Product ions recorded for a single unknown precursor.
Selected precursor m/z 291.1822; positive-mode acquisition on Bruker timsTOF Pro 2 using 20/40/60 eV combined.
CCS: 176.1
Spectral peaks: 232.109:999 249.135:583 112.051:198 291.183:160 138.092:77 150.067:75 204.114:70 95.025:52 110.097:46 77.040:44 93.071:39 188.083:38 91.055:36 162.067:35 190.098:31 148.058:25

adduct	[M+H]+
neutral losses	C3H6 (propene) to 249.135
formula	C15H22N4O2
smiles	CC(C)Oc1ccnc(NC2CCC(=O)NC2C2CC2)n1
